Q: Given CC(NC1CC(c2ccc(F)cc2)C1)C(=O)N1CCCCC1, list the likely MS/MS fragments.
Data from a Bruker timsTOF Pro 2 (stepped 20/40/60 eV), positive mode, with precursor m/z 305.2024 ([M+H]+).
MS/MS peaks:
weak (below 5%): 83.029; 114.092; 121.045; 127.055; 128.063; 133.046; 157.134 | medium (5-30%): 86.097; 129.071; 134.053; 147.061 | strong (above 30% of base peak): 109.046; 149.077; 192.119; 305.202
